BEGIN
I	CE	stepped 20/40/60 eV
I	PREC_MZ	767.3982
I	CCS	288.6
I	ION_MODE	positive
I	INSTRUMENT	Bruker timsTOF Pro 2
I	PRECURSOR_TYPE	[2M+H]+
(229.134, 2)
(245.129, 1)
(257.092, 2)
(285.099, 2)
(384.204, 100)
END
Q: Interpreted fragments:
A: 384.204 C20H26N5O3+
Q: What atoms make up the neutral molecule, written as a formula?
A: C20H25N5O3
Q: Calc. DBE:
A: 11
Q: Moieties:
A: amide; benzene ring
Q: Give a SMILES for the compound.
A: O=C(Nc1ccc(C(=O)N2CCCCCC2)cc1)c1cn(C2CCOC2)nn1
Q: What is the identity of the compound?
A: N-[4-(azepane-1-carbonyl)phenyl]-1-(oxolan-3-yl)-1H-1,2,3-triazole-4-carboxamide
